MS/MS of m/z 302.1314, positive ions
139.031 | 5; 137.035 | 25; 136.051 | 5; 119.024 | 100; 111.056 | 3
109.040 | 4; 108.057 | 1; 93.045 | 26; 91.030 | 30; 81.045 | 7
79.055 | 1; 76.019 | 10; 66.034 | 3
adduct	[M+H]+
neutral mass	301.1238
candidate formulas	C13H17F2N3O3 (+1.1 ppm), C8H21ClFN7S (-3.5 ppm), C16H16FN3O2 (+4.9 ppm), C11H17ClFN7 (+7.7 ppm); 32 CHNOPSFCl formulas within 10 ppm
formula	C13H17F2N3O3
fragments	119.024 C6H3N2O+, 93.045 C5H5N2+, 91.030 C5H3N2+
groups	urea, pyridine
name	rac-1-[6-(difluoromethoxy)pyridin-3-yl]-3-[(2R,3S)-2-ethyloxolan-3-yl]urea
smiles	CCC1OCCC1NC(=O)Nc1ccc(OC(F)F)nc1
instrument	Bruker timsTOF Pro 2
collision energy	60 eV
ccs	169.0
